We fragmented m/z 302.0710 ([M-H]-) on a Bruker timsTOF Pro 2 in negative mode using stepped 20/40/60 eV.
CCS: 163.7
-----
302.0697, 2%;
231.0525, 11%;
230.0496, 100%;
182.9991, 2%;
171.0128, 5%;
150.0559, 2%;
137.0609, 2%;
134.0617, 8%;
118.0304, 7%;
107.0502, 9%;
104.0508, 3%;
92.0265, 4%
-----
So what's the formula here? C12H17NO6S. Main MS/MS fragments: 230.0496 C9H12NO4S-; 171.0128 C7H7O3S-; 107.0502 C7H7O-; 92.0265 C6H4O-. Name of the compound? 3-(N-methyl-2,6-dimethoxybenzenesulfonamido)propanoic acid. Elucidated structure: COc1cccc(OC)c1S(=O)(=O)N(C)CCC(=O)O.
